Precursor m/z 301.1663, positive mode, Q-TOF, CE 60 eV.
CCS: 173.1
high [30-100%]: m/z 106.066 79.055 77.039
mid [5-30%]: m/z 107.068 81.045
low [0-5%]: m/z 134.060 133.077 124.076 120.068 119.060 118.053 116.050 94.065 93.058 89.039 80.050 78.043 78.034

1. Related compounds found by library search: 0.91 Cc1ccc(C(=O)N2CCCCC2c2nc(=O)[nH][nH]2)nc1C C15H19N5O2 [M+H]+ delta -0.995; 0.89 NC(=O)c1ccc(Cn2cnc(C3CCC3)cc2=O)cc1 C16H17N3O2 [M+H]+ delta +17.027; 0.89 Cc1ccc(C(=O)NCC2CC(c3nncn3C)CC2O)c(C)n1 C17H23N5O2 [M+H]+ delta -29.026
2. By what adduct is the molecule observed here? [M+H]+
3. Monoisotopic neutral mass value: 300.1586
4. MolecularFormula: C16H20N4O2
5. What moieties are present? amide, pyridine, pyrazole
6. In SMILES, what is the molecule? C(NC(=O)c1ccc(C)c(C)n1)C1CCOC1c1cn[nH]c1
7. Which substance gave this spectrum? 5,6-dimethyl-N-{[(2S,3R)-2-(1H-pyrazol-4-yl)oxolan-3-yl]methyl}pyridine-2-carboxamide
